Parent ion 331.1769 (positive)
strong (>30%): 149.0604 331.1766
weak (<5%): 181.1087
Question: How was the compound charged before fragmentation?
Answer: [M+H]+
Question: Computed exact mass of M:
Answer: 330.1692
Question: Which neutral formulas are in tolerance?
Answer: C17H22N4O3 (+1.3 ppm), C15H21F3N4O (+8.7 ppm), C14H26N4O3S (-8.9 ppm); 39 CHNOPSFCl formulas within 10 ppm
Question: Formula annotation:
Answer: C17H22N4O3
Question: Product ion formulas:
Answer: 181.1087 C8H13N4O+, 149.0604 C9H9O2+
Question: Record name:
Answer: 4-[(3S,4S)-1-[(2,3-dihydro-1,4-benzodioxin-6-yl)methyl]-4-methoxypyrrolidin-3-yl]-1-methyl-1H-1,2,3-triazole
Question: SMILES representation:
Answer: COC1CN(Cc2ccc3c(c2)OCCO3)CC1c1cn(C)nn1
Question: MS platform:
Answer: Bruker timsTOF Pro 2
Question: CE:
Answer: 20 eV
Question: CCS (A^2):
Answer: 180.4
